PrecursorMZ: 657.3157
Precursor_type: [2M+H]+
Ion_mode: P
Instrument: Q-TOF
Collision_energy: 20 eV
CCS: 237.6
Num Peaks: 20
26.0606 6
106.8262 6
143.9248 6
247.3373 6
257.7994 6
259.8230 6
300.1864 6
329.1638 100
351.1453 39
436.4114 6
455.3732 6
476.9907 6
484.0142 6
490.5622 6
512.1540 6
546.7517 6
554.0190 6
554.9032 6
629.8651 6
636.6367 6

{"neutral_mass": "328.1535", "formula": "C17H20N4O3", "precursor_ion": "C34H41N8O6+"}
